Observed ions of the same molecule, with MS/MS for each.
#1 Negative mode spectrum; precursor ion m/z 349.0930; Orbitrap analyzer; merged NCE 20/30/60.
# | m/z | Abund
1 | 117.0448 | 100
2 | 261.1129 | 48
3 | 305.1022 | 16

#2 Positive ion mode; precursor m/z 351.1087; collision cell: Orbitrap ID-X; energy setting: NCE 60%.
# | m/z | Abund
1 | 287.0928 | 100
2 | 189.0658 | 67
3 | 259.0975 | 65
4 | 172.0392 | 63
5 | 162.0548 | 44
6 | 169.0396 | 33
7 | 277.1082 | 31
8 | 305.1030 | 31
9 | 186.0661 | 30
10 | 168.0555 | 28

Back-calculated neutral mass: 350.1003 from 349.0930 as [M-H]-; 350.1014 from 351.1087 as [M+H]+.
Top-ranked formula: C18H14N4O4. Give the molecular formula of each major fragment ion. from the [M+H]+ precursor, 305.1030 C17H13N4O2+, 287.0928 C17H11N4O+, 277.1082 C16H13N4O+, 259.0975 C16H11N4+, 186.0661 C10H8N3O+. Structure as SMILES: O=C(O)c1cccc(Nc2ccnc(Nc3ccccc3C(=O)O)n2)c1.
